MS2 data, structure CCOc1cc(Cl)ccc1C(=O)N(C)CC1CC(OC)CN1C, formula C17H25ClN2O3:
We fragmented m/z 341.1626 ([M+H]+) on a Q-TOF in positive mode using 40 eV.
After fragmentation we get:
81.058 5
91.055 6
94.066 8
96.082 29
119.050 4
120.058 4
127.032 6
128.108 73
154.990 77
155.027 100
165.011 18
183.022 69
CCS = 179.6
